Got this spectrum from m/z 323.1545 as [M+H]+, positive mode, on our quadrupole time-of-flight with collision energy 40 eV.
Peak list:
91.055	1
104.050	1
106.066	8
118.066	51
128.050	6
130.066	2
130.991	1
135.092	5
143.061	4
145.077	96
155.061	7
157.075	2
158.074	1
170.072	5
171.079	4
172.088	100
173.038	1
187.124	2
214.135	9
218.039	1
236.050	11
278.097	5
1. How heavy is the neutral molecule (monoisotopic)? 322.1463
2. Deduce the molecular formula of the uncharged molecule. C15H22N4O2S
3. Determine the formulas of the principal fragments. 236.050 C10H10N3O2S+; 118.066 C8H8N+; 106.066 C7H8N+
4. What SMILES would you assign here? CC(C)n1cnc(S(=O)(=O)Nc2ccccc2CN(C)C)c1
